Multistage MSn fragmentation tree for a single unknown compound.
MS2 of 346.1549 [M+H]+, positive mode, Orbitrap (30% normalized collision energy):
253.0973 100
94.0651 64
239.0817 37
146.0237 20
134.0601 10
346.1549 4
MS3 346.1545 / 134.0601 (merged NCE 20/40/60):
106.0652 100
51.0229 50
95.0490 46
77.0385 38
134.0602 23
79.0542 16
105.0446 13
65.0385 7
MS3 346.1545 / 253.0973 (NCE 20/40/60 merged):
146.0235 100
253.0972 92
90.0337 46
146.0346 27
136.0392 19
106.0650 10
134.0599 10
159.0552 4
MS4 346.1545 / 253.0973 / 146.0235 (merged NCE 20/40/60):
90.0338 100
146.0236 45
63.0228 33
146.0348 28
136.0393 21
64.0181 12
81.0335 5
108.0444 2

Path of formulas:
C21H20N3O2+, minus C13H12N2O gives C8H8NO+
C21H20N3O2+, minus C6H7N gives C15H13N2O2+, minus C7H9N gives C8H4NO2+
Candidate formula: C21H19N3O2. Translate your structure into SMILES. CN(C(=O)c1cccc(NC(=O)Nc2ccccc2)c1)c1ccccc1.
